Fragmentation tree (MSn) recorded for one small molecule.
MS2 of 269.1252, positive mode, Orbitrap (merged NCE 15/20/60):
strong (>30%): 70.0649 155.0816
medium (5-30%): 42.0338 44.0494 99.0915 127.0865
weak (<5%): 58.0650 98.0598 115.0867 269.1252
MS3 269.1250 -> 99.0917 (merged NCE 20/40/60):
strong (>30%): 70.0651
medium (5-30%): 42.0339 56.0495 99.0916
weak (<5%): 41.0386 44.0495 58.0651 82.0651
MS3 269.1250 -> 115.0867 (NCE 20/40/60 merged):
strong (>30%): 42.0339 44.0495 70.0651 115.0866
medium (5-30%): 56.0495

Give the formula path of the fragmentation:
C11H17N4O4+ -(C6H6N2O4)-> C5H11N2+
C11H17N4O4+ -(C6H6N2O3)-> C5H11N2O+
- Determine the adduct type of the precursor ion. [M+H]+
- Best-fit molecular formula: C11H16N4O4
- Into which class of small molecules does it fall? Carboxylic acids and derivatives / Amino acids, peptides, and analogues
- Give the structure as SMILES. CC(CN1CC(=O)NC(=O)C1)N1CC(=O)NC(=O)C1
- Putative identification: Dexrazoxane
